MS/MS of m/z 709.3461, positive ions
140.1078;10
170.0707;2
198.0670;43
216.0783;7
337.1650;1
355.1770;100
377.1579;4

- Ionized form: [2M+H]+
- What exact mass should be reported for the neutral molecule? 354.1692
- What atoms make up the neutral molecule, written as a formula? C19H22N4O3
- Exercise: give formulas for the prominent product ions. 355.1770 C19H23N4O3+, 198.0670 C11H8N3O+, 140.1078 C8H14NO+
- Can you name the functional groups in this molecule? carboxylic acid, amide, aniline nitrogen, benzene ring, piperidine
- Structure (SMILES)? O=C(O)CCC1CCCCN1C(=O)c1cccc(Nc2cnccn2)c1
- Instrument: Bruker timsTOF Pro 2
- Collision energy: 40 eV
- Collision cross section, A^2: 254.1
